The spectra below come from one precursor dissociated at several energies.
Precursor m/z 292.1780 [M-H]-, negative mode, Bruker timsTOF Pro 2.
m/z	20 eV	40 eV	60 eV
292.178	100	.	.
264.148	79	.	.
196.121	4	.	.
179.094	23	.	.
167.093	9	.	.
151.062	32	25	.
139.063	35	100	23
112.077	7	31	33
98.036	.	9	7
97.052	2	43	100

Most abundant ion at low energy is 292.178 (C14H22N5O2-); at high energy it is 97.052 (C3H5N4-).
Q: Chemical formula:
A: C14H23N5O2
Q: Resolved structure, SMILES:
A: CCn1cnnc1CNC(=O)CCNC(=O)C1CCCC1
Q: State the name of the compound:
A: 3-(cyclopentylformamido)-N-[(4-ethyl-4H-1,2,4-triazol-3-yl)methyl]propanamide
